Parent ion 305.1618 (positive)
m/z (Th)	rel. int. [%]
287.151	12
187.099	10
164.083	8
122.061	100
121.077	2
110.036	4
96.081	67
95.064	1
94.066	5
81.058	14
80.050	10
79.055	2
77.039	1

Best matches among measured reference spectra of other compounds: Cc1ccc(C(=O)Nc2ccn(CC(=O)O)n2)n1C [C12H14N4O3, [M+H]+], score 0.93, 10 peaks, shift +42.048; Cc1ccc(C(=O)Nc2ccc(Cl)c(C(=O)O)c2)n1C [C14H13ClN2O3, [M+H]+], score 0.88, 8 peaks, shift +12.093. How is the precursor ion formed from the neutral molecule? [M+H]+. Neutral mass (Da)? 304.1535. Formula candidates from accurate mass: C15H20N4O3 (+3.2 ppm), C13H17FN8 (-4.9 ppm), C11H24F3N2O2P (+5.8 ppm), C10H21ClN8O (+6.0 ppm); 22 CHNOPSFCl formulas within 10 ppm. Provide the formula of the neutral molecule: C15H20N4O3. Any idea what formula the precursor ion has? C15H21N4O3+. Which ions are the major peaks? 287.151 C15H19N4O2+; 187.099 C10H11N4+; 164.083 C8H10N3O+; 122.061 C7H8NO+; 96.081 C6H10N+; 94.066 C6H8N+; 81.058 C5H7N+; 80.050 C5H6N+. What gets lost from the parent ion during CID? H2O (water) to 287.151. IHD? 8. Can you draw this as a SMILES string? c1(C)ccc(C(=O)Nc2ccn(C(CCC)C(=O)O)n2)n1C. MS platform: Bruker timsTOF Pro 2. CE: 40 eV. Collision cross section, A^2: 175.5.
